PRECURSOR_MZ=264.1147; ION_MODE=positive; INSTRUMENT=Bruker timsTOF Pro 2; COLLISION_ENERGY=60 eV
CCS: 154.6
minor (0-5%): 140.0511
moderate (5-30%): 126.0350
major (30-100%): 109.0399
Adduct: [M+H]+
Candidate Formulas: C15H18ClNO (-1.0 ppm), C13H14FN3O2 (+1.6 ppm), C11H19FNO3P (-4.7 ppm), C8H14F5N3O (+6.5 ppm), C7H16F3N3O4 (-7.1 ppm); 15 CHNOPSFCl formulas within 10 ppm
Formula: C13H14FN3O2
Fragments: 109.0399 C5H5N2O+
Groups: amide, methoxy, benzene ring, pyrazole, aryl fluoride
Smiles: COc1ccc(N(C)C(=O)c2cc(C)n[nH]2)cc1F
